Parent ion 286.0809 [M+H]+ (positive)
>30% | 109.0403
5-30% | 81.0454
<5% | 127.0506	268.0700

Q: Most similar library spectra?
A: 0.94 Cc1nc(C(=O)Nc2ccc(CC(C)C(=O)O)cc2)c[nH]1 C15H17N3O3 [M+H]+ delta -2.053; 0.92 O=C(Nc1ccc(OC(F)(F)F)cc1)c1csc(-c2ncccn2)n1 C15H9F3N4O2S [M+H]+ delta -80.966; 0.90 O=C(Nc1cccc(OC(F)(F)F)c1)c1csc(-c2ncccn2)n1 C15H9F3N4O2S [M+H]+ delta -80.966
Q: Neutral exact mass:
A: 285.0725
Q: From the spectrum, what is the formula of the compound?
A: C12H10F3N3O2
Q: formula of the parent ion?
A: C12H11F3N3O2+
Q: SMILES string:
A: Cc1nc(C(=O)Nc2ccc(OC(F)(F)F)cc2)c[nH]1
Q: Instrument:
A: Bruker timsTOF Pro 2
Q: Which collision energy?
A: 40 eV
